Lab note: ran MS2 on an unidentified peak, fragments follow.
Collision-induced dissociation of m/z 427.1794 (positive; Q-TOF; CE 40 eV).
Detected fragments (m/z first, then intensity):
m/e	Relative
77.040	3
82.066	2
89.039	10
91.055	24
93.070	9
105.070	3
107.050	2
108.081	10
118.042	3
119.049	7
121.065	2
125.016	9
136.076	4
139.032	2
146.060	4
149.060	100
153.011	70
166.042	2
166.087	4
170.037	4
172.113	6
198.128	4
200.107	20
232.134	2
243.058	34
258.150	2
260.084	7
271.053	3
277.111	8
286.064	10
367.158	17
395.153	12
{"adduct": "[M+H]+", "formula": "C24H27ClN2O3", "smiles": "COCc1ccc(C(=O)N2CCC3(CC(NC(=O)c4ccc(C)c(Cl)c4)C3)C2)cc1"}
